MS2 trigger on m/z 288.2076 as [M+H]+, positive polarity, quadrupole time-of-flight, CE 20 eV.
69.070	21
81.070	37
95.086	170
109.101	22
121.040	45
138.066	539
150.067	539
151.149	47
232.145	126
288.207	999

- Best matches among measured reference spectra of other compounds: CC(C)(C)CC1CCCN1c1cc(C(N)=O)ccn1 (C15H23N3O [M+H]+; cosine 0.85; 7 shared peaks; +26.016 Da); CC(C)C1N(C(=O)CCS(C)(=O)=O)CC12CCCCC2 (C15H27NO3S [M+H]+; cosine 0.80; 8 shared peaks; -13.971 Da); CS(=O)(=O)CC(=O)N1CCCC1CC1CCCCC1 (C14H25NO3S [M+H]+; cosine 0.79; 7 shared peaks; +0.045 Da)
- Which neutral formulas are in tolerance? C17H25N3O (+2.0 ppm), C14H26FN3O2 (-2.0 ppm), C7H23F2N9O (+3.3 ppm), C12H25F4N3 (+6.5 ppm); 8 CHNOPSFCl formulas within 10 ppm
- Which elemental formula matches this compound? C17H25N3O
- Key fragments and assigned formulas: 150.067 C7H8N3O+; 138.066 C6H8N3O+; 95.086 C7H11+
- Hydrogen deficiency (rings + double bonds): 7
- Which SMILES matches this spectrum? Cc1ccc(C(=O)N2CC3(CCCCC3)C2C(C)C)nn1
